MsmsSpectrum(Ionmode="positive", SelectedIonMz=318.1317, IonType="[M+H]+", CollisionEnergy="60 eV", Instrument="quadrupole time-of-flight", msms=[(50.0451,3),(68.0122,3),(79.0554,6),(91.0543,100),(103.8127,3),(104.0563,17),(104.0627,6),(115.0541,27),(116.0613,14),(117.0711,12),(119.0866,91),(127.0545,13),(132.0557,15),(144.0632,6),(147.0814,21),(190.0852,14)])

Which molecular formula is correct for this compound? C15H18F3NO3
2D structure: Cc1cc2c(cc1C)OC(C(=O)NCCC(O)C(F)(F)F)C2
